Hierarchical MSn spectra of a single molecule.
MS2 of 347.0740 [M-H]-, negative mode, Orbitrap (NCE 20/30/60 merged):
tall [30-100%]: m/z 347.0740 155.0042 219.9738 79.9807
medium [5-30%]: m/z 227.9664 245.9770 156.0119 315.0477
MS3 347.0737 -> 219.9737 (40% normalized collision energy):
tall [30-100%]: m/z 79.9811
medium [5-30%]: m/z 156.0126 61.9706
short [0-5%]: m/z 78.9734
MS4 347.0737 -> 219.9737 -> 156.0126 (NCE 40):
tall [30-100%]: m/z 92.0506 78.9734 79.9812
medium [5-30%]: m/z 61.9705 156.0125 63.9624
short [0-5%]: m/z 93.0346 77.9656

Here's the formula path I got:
C13H19N2O5S2- -(C7H13NO)-> C6H6NO4S2- -(O2S)-> C6H6NO2S-
formula	C13H20N2O5S2
smiles	COC1CC(NS(=O)(=O)c2cccc(S(N)(=O)=O)c2)C1(C)C
